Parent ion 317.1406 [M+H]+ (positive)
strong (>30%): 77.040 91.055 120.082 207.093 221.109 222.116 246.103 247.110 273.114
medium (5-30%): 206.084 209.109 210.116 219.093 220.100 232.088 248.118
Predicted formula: C19H16N4O. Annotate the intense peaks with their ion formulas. 273.114 C17H13N4+, 222.116 C15H14N2+, 221.109 C15H13N2+, 219.093 C15H11N2+, 210.116 C14H14N2+, 207.093 C14H11N2+, 206.084 C14H10N2+, 77.040 C6H5+. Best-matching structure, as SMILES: n1c(-c2ccc(Oc3cnccn3)cc2)[nH]c2c(C)ccc(C)c12. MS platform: Bruker timsTOF Pro 2. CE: 60 eV. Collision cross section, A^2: 182.9.
